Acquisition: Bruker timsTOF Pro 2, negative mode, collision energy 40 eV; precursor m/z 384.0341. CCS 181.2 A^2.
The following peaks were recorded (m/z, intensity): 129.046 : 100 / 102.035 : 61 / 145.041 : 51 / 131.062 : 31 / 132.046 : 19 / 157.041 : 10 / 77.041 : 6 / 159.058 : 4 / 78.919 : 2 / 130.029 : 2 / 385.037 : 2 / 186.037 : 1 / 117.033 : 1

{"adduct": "[M-H]-", "neutral_mass": "385.0426", "precursor_ion": "C18H15BrN3O2-", "fragments": "157.041 C9H5N2O-; 145.041 C8H5N2O-; 131.062 C8H7N2-; 129.046 C8H5N2-; 77.041 C6H5-", "diagnostic_ions": "78.919 = bromide", "formula": "C18H16BrN3O2", "rdbe": "12", "groups": "amide, benzene ring, aryl bromide", "name": "N-[1-(4-bromophenyl)ethyl]-2-(4-oxo-1,4-dihydrocinnolin-1-yl)acetamide", "smiles": "CC(NC(=O)Cn1ncc(=O)c2ccccc21)c1ccc(Br)cc1"}
